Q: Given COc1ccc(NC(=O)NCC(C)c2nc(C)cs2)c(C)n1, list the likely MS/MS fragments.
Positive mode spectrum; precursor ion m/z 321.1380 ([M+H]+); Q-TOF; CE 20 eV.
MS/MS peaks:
Product m/z      I(rel)
-----------------------
   128.0536           9
   139.0875          11
   140.0538          15
   157.0803          67
   165.0665         100
   183.0597          66
   321.1388           4
CCS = 177.7
